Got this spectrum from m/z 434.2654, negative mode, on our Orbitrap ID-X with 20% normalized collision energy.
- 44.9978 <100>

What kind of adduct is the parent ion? [M+HCOO]-
Candidate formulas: C20H37F2N3S (-1.1 ppm), C22H35N3O3 (-1.7 ppm), C22H38ClF2N (+2.9 ppm), C15H35N9OS (-3.4 ppm); 11 CHNOPSFCl formulas within 5 ppm
Give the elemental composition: C22H35N3O3
In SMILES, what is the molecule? CC1CC(CNC(=O)NCC2CCN(CC(O)c3ccccc3)CC2)CCO1
